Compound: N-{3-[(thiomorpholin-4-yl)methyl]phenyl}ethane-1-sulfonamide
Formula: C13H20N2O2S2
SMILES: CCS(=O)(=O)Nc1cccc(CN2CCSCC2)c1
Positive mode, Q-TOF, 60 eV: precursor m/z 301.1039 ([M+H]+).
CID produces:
{"mass": [77.0398, 78.0478, 104.0505, 105.0583, 106.0663, 198.0591], "int": [12, 100, 5, 7, 12, 3], "ann": ["C6H5+", "C6H6+", "C7H6N+", "C7H7N+", "C7H8N+", "C9H12NO2S+"]}
